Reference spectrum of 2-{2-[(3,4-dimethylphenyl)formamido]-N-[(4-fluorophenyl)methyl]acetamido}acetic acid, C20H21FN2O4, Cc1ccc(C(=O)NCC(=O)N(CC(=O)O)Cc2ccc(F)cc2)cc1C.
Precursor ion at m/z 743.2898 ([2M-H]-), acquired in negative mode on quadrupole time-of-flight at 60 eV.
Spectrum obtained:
Dominant (above 30% of base peak) at m/z 188.0717 [C11H10NO2-].
Intermediate (5-30%) at m/z 148.0771 [C9H10NO-] 164.0498 178.0670 [C10H9FNO-] 371.1410 [C20H20FN2O4-].
CCS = 265.1
